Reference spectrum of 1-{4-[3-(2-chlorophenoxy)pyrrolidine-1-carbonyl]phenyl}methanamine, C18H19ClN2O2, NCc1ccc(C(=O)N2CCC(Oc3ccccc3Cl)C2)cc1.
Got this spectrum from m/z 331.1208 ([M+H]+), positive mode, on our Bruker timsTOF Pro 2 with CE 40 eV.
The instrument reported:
mz,intensity,formula
79.0542,7,C6H7+
89.0387,16,C7H5+
91.0544,6,C7H7+
105.0337,19,C7H5O+
106.0655,18,C7H8N+
116.0496,10,C8H6N+
134.0606,100,C8H8NO+
146.0609,13,C9H8NO+
